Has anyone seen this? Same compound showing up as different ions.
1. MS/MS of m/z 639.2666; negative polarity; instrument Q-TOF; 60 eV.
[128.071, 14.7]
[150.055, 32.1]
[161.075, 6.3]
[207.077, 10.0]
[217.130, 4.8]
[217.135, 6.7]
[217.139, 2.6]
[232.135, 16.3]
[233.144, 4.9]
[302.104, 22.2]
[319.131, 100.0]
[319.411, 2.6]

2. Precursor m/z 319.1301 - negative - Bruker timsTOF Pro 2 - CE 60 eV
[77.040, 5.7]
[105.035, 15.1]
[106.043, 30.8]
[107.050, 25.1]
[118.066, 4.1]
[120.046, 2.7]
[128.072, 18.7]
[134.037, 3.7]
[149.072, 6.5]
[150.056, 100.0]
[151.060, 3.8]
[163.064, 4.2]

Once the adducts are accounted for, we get 320.1369 from 639.2666 as [2M-H]-; 320.1374 from 319.1301 as [M-H]-.
Question: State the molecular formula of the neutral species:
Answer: C16H20N2O5
Question: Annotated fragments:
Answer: from the [M-H]- precursor, 150.056 C8H8NO2-, 128.072 C6H10NO2-, 107.050 C7H7O-, 106.043 C7H6O-, 105.035 C7H5O-
Question: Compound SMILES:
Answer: c1cc(CC(N)=O)ccc1OCC(=O)N1CCC(C)(C(=O)O)C1
